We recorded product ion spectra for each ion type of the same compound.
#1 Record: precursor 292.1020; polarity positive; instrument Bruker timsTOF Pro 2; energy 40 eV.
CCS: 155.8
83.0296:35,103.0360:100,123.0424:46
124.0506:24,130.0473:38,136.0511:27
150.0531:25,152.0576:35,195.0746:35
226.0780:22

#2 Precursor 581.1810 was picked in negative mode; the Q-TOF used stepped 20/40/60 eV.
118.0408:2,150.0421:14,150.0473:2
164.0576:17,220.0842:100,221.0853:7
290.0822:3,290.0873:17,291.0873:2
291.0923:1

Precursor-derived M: 291.0947 from 292.1020 as [M+H]+, 291.0941 from 581.1810 as [2M-H]-.
- What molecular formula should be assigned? C10H12F3N5O2
- MS2 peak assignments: from the [2M-H]- precursor, 290.0873 C10H11F3N5O2-, 220.0842 C9H10N5O2-, 164.0576 C6H6N5O-, 150.0421 C5H4N5O-
- Enter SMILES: CCC(O)(Cn1cnc2c(nnn2C)c1=O)C(F)(F)F
